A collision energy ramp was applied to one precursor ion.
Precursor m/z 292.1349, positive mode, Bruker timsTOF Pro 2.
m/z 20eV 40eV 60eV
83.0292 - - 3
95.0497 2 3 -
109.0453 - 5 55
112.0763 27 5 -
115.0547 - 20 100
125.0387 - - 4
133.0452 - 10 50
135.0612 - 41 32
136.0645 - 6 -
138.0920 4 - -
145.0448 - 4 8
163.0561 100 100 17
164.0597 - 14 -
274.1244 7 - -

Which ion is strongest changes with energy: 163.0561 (C10H8FO+) at the low end, 115.0547 (C9H7+) at the high end.
1. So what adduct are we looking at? [M+H]+
2. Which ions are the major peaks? 163.0561 C10H8FO+, 135.0612 C9H8F+, 133.0452 C9H6F+, 115.0547 C9H7+, 112.0763 C6H10NO+, 109.0453 C7H6F+
3. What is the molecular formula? C16H18FNO3
4. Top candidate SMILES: CC(NC(=O)C1CC(C)(O)C1)c1cc2cc(F)ccc2o1
5. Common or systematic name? N-[1-(5-fluoro-1-benzofuran-2-yl)ethyl]-3-hydroxy-3-methylcyclobutane-1-carboxamide
